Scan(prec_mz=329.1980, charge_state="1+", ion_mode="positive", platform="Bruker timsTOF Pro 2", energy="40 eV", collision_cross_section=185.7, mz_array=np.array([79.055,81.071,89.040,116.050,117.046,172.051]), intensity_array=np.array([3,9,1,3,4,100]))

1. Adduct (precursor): [M+H]+
2. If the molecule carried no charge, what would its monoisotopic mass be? 328.1899
3. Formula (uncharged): C18H24N4O2
4. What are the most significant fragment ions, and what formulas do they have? 172.051 C9H6N3O+, 81.071 C6H9+
5. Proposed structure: N(C(=O)c1cnn(-c2ccccc2)n1)C1CC(OC(C)C)C1(C)C
